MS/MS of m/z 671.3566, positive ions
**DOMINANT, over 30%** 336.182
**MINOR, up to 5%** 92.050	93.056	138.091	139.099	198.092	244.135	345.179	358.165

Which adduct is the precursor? [2M+H]+. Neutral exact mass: 335.1746. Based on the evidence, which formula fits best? C19H21N5O. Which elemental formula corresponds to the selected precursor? C38H43N10O2+. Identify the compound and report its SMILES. Cc1nnc2n1CCN(Cc1ccc(OCc3ccccn3)cc1)C2. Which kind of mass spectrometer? Bruker timsTOF Pro 2. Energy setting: stepped 20/40/60 eV. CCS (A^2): 256.8.
